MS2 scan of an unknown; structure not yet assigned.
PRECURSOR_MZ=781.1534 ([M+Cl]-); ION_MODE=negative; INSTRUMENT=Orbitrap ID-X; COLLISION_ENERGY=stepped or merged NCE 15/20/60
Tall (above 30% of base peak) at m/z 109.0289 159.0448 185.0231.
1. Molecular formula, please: C38H34O16
2. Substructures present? ester; phenol; methoxy; benzene ring
3. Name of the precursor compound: Dimethyl lithospermate B
4. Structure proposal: COC(=O)C(Cc1ccc(O)c(O)c1)OC(=O)C=Cc1ccc(O)c2c1C(C(=O)OC(Cc1ccc(O)c(O)c1)C(=O)OC)C(c1ccc(O)c(O)c1)O2
